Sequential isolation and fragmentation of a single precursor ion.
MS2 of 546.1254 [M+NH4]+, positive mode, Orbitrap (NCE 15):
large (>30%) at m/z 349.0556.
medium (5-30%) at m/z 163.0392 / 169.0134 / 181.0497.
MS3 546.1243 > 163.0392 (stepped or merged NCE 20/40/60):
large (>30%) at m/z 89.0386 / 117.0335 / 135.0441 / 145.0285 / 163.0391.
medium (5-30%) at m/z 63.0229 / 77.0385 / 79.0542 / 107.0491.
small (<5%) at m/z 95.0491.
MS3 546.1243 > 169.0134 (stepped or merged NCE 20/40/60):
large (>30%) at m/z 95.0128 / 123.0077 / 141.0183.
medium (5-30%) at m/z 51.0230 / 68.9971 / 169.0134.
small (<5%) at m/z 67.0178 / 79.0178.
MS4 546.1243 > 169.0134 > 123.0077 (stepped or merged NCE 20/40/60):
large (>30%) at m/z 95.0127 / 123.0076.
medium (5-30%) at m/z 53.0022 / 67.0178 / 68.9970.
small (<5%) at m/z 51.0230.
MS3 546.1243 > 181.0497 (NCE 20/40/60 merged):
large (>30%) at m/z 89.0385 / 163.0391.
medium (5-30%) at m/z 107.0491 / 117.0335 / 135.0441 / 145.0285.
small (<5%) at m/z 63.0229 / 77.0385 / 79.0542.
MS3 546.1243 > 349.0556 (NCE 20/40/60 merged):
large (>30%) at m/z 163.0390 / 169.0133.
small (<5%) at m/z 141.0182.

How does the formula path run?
C25H24NO13+ -(C16H17NO10)-> C9H7O3+
C25H24NO13+ -(C18H19NO8)-> C7H5O5+ -(CH2O2)-> C6H3O3+
C25H24NO13+ -(C16H15NO9)-> C9H9O4+
C25H24NO13+ -(C9H11NO4)-> C16H13O9+
1. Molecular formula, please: C25H20O13
2. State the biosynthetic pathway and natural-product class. Shikimates and Phenylpropanoids / Phenylpropanoids (C6-C3)
3. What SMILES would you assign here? O=C(C=Cc1ccc(O)c(O)c1)OC1C=C(C(=O)O)OC(C(=O)O)C1OC(=O)C=Cc1ccc(O)c(O)c1
4. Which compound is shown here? (2S,3R,4R)-3,4-bis[[(E)-3-(3,4-dihydroxyphenyl)prop-2-enoyl]oxy]-3,4-dihydro-2H-pyran-2,6-dicarboxylic acid
